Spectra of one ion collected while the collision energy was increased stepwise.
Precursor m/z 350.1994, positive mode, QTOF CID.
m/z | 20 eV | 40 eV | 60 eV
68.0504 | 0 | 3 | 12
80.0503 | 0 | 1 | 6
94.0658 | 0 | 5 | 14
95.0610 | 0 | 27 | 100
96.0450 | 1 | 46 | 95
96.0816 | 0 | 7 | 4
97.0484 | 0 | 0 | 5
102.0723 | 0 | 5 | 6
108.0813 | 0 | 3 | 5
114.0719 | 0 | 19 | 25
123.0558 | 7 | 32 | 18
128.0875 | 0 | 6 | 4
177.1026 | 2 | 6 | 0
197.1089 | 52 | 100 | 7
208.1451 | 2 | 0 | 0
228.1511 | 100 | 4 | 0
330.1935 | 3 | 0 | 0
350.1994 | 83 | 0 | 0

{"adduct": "[M+H]+", "fragments": "228.1511 C11H19FN3O+; 197.1089 C10H14FN2O+; 123.0558 C6H7N2O+; 114.0719 C6H9FN+; 68.0504 C4H6N+", "formula": "C17H24FN5O2", "smiles": "CN(CC1CC(F)CN1Cc1cc(C)no1)C(=O)Cc1cc(C)[nH]n1"}
